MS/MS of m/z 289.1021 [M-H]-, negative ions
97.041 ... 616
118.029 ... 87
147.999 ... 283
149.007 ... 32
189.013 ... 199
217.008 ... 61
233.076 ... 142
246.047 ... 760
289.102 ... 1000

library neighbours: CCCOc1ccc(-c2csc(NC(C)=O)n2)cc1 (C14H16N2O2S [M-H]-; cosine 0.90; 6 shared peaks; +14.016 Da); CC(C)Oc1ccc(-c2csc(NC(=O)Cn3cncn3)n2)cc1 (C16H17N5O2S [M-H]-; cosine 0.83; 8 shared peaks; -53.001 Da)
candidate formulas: C15H18N2O2S (+1.6 ppm), C12H22ClF3S (+3.8 ppm), C13H23O3PS (-4.1 ppm); 38 CHNOPSFCl formulas within 10 ppm
formula: C15H18N2O2S
fragments: 246.047 C12H10N2O2S-, 233.076 C12H13N2OS-, 217.008 C10H5N2O2S-, 189.013 C9H5N2OS-
smiles: CCCOc1ccc(-c2csc(NC(=O)CC)n2)cc1
instrument: Bruker timsTOF Pro 2
collision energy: stepped 20/40/60 eV
ccs: 179.0
